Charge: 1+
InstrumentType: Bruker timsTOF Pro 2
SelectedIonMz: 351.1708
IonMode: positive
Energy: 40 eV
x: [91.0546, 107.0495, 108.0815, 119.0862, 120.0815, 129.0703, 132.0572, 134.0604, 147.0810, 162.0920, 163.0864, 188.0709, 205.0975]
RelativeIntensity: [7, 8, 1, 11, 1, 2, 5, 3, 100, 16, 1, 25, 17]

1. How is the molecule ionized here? [M+H]+
2. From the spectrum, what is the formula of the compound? C21H22N2O3
3. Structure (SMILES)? c12cc(C(=O)NC3CCCc4c(O)cccc43)ccc1N(C)C(=O)CC2
